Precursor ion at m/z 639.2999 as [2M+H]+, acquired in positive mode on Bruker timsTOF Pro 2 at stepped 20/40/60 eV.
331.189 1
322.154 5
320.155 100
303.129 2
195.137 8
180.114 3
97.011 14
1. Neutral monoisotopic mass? 319.1467
2. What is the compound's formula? C15H21N5OS
3. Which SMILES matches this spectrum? CC(N)C1CCCN(C(=O)c2cn(Cc3cccs3)nn2)C1
